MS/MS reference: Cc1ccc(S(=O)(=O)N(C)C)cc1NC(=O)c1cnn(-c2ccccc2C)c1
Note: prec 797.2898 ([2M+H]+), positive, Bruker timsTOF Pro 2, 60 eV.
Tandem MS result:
(130.067, 2), (157.079, 5), (159.087, 3), (159.093, 15), (185.071, 44), (245.107, 2), (255.071, 2), (263.118, 5), (274.098, 41), (290.130, 100), (354.090, 6)
CCS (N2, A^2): 276.5
